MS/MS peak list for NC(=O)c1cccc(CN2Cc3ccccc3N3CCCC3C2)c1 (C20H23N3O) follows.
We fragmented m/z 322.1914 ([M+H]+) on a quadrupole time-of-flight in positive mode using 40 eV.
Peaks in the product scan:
strong (>30%): 160.1125
medium (5-30%): 118.0653 134.0604 157.0892 158.0962 172.1124 174.1282
weak (<5%): 91.0545 120.0809 130.0655 144.0811 146.0967 156.0819
Collision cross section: 179.7
